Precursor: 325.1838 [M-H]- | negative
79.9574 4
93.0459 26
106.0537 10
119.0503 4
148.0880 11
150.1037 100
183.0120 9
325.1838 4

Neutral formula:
C16H24F2N4O
Give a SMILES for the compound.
C1CCCC(F)(F)C1CNC(=O)N1CCC(c2cnc[nH]2)CC1
Instrument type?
Orbitrap ID-X, MSn scans merged into one pseudo-MS2
Which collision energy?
stepped or merged NCE 20/40/45/60
